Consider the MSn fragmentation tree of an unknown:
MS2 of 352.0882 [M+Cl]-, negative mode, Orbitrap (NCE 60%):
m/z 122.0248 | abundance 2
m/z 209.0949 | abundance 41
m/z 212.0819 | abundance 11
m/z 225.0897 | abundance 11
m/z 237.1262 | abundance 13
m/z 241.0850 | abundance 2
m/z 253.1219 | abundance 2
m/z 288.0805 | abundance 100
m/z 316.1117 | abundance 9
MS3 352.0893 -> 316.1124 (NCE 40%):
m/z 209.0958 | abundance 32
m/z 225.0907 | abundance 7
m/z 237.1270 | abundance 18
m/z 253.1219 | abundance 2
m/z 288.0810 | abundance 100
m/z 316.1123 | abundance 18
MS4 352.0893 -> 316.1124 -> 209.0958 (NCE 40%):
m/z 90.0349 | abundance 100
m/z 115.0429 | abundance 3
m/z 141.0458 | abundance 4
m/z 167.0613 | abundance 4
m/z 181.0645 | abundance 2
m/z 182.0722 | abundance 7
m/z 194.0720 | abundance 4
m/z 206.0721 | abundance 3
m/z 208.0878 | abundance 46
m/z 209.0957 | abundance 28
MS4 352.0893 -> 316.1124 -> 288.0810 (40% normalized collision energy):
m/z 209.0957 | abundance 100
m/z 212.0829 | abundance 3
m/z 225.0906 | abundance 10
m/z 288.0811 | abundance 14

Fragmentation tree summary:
C16H19ClN3O2S- -(ClH)-> C16H18N3O2S- -(C3H7O2S)-> C13H11N3-
C16H19ClN3O2S- -(ClH)-> C16H18N3O2S- -(C2H4)-> C14H14N3O2S-
1. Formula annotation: C16H19N3O2S
2. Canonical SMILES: S(C)(=O)(=O)c1ccc(Nc2cc(C3CCC3)nc(C)n2)cc1
